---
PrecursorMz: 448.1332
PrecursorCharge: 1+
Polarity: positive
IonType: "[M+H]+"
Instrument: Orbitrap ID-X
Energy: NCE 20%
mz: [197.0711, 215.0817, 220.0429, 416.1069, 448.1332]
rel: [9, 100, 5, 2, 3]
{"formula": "C24H21N3O4S", "fragments": "220.0429 C11H10NO2S+, 197.0711 C12H9N2O+", "groups": "ester; amide; methoxy; benzene ring; thiophene; pyrazole", "name": "METHYL 5-{1H,4H,5H-BENZO[G]INDAZOLE-3-AMIDO}-3-ETHOXY-1-BENZOTHIOPHENE-2-CARBOXYLATE", "smiles": "CCOc1c(C(=O)OC)sc2ccc(NC(=O)c3[nH]nc4c3CCc3ccccc3-4)cc12"}
